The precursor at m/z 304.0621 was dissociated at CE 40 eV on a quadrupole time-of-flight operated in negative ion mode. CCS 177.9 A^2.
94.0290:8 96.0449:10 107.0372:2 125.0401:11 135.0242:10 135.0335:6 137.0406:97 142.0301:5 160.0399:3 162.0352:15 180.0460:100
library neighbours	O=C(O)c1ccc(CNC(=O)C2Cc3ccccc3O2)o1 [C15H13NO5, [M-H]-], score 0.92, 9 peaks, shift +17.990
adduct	[M-H]-
neutral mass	305.0700
formula	C15H12FNO5
smiles	O=C(NCc1ccc(C(=O)O)o1)C1Cc2cccc(F)c2O1
